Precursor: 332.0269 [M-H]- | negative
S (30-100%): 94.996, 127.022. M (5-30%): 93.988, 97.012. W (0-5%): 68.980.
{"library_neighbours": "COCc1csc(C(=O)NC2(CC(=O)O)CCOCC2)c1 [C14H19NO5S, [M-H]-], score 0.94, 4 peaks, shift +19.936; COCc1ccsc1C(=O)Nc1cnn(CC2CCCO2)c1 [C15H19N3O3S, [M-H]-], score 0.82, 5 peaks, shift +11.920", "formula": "C12H15NO6S2", "groups": "carboxylic acid, amide, sulfone, methoxy, thiophene", "smiles": "COCc1csc(C(=O)N2CCS(=O)(=O)CC2C(=O)O)c1", "instrument": "Bruker timsTOF Pro 2", "collision_energy": "60 eV", "ccs": "171.7"}
